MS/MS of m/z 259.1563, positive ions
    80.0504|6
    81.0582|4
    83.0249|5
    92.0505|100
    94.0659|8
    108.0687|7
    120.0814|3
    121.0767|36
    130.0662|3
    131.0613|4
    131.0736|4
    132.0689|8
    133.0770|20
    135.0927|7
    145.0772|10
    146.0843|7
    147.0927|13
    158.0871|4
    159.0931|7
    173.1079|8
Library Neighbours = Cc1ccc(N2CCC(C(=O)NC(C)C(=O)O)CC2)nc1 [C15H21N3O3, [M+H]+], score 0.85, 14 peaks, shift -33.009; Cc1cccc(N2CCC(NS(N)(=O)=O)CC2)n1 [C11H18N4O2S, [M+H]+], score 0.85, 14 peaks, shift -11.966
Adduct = [M+H]+
Neutral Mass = 258.1481
Formula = C14H18N4O
Fragments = 147.0927 C9H11N2+; 145.0772 C9H9N2+; 133.0770 C8H9N2+; 121.0767 C7H9N2+; 92.0505 C6H6N+
Name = 2-methyl-6-[4-(3-methyl-1,2,4-oxadiazol-5-yl)piperidin-1-yl]pyridine
Smiles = n1c(C)cccc1N1CCC(c2nc(C)no2)CC1
Instrument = Bruker timsTOF Pro 2
Collision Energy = 60 eV
Ccs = 161.8
